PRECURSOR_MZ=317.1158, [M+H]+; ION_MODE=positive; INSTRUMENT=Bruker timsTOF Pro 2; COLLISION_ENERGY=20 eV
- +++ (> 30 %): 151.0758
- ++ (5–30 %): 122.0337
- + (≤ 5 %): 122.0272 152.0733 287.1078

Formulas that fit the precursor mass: C13H20N2O5S (-2.4 ppm), C17H12N6O (+4.0 ppm), C13H18ClFN4O2 (-5.4 ppm); 56 CHNOPSFCl formulas within 10 ppm
Best-fit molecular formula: C13H20N2O5S
Formula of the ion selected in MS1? C13H21N2O5S+
Main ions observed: 287.1078 C12H19N2O4S+, 151.0758 C9H11O2+
Top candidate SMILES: COc1ccc(CNC(=O)CN(C)S(C)(=O)=O)cc1OC
